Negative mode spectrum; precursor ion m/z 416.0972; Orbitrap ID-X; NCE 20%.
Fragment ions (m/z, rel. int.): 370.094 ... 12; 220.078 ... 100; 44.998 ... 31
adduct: [M+HCOO]-
neutral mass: 371.0991
formula: C20H18FNO3S
fragments: 370.094 C20H17FNO3S-, 220.078 C12H11FNO2-
smiles: s1c(-c2ccco2)ccc1C(O)CNC(=O)C1(c2ccc(F)cc2)CC1
